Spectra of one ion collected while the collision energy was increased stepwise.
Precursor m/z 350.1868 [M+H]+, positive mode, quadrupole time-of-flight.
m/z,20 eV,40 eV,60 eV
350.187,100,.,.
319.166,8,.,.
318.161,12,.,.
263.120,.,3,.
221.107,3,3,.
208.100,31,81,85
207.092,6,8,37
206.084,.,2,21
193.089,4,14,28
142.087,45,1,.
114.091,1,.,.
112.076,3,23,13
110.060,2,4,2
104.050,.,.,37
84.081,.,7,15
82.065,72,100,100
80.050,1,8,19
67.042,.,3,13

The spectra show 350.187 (C21H24N3O2+) as the strongest signal at low energy, with 82.065 (C5H8N+) taking its place at high energy.
What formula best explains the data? C21H23N3O2. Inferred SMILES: CON1CCC(C(=O)Nc2c(-c3ccccc3)[nH]c3ccccc23)CC1.
